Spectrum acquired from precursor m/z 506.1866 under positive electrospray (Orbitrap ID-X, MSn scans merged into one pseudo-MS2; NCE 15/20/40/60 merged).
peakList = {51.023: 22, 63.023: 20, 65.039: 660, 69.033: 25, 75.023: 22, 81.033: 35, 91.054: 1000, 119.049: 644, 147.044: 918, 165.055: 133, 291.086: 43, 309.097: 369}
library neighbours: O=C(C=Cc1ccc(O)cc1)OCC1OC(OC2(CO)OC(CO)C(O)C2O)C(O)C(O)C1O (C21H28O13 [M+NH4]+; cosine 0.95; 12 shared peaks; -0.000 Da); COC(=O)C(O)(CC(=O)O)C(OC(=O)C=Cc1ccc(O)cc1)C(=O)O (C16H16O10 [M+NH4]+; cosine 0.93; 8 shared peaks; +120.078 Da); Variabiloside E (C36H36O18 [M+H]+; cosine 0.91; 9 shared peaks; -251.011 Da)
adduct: [M+NH4]+
candidate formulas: C21H28O13 (-0.4 ppm), C21H27F2N2O7P (+0.8 ppm), C19H34Cl2F4O3S (-2.9 ppm), C27H17FN8O (+3.8 ppm); 197 CHNOPSFCl formulas within 5 ppm
formula: C21H28O13
fragments: 309.097 C15H17O7+; 147.044 C9H7O2+; 119.049 C8H7O+; 91.054 C7H7+; 65.039 C5H5+
class: Cinnamic acids and derivatives / Hydroxycinnamic acids and derivatives
groups: ester; phenol; alcohol; glycoside; benzene ring
smiles: O=C(C=Cc1ccc(O)cc1)OCC1OC(O)C(OC2OC(CO)C(O)C(O)C2O)C(O)C1O
